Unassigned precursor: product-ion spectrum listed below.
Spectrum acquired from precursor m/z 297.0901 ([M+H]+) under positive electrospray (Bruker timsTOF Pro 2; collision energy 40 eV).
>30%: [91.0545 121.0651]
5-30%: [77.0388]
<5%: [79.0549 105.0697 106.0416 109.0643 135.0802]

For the [M+H]+ case the neutral comes to 297.0901 - 1.0073 = 296.0828 Da.
Mass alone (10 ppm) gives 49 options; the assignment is C13H16N2O4S, error -0.9 ppm, RDBE 7.
Subformula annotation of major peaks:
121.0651 C8H9O+, loss of C5H8N2O3S
106.0416 C7H6O+, loss of C6H11N2O3S
105.0697 C8H9+, loss of C5H8N2O4S
91.0545 C7H7+, loss of C6H10N2O4S; benzyl/tropylium
77.0388 C6H5+, loss of C7H12N2O4S; phenyl
Explained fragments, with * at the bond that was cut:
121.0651 *Cc1cccc(OC)c1
106.0416 *c1cccc(OC)c1
91.0545 *Cc1cccc(*)c1
77.0388 *c1cccc(*)c1
ID: CCc1noc(CS(=O)(=O)Cc2cccc(OC)c2)n1  FORMULA: C13H16N2O4S
